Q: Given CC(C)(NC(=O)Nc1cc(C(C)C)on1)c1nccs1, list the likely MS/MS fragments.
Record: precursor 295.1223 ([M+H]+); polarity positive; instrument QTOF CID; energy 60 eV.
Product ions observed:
TALL [> 30 %]: 126.038 | MEDIUM [5–30 %]: 86.007 98.007 153.067 | SHORT [≤ 5 %]: 69.993 82.066 85.011
Ion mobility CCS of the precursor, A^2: 170.5
